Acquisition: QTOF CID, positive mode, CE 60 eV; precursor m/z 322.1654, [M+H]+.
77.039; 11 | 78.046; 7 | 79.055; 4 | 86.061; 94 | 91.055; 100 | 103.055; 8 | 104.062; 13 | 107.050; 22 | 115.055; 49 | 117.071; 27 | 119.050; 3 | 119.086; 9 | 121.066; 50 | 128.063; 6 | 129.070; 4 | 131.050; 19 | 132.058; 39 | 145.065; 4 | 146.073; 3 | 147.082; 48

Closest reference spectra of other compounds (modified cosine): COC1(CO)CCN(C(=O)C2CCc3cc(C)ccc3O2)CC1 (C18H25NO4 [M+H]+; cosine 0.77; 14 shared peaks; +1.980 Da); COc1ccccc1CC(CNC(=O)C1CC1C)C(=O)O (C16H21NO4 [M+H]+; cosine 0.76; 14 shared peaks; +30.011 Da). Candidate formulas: C17H23NO5 (+1.6 ppm), C11H24N5O4P (+4.8 ppm), C10H20FN7O4 (+6.4 ppm); 28 CHNOPSFCl formulas within 10 ppm. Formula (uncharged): C17H23NO5. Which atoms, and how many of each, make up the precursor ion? C17H24NO5+. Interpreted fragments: 147.082 C10H11O+, 121.066 C8H9O+, 115.055 C9H7+, 91.055 C7H7+, 86.061 C4H8NO+. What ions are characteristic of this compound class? 121.066 = methoxybenzyl; 107.050 = hydroxybenzyl; 91.055 = benzyl/tropylium; 77.039 = phenyl. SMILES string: O=C(O)C1COCCN1C(=O)CCCCc1ccc(OC)cc1.
